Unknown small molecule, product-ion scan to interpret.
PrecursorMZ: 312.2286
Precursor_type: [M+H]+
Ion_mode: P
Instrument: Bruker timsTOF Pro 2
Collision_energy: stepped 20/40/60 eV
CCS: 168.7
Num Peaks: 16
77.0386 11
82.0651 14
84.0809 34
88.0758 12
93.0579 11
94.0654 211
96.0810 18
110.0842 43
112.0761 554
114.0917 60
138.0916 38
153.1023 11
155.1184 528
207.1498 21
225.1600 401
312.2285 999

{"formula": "C16H29N3O3", "smiles": "CCCC(=O)N1CCC(C(=O)NCCN2CCOCC2)CC1", "name": "1-butanoyl-N-[2-(morpholin-4-yl)ethyl]piperidine-4-carboxamide"}
